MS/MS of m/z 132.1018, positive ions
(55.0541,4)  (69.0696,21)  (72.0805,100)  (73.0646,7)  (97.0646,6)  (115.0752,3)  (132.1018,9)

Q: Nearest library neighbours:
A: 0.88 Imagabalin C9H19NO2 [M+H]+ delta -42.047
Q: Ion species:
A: [M+H]+
Q: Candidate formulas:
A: C6H13NO2 (-0.8 ppm)
Q: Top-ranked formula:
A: C6H13NO2
Q: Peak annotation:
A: 115.0752 C6H11O2+, 97.0646 C6H9O+, 73.0646 C4H9O+, 72.0805 C4H10N+, 69.0696 C5H9+, 55.0541 C4H7+
Q: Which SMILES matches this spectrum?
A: CC(C)C(N)CC(=O)O
Q: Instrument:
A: Orbitrap ID-X
Q: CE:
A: NCE 20
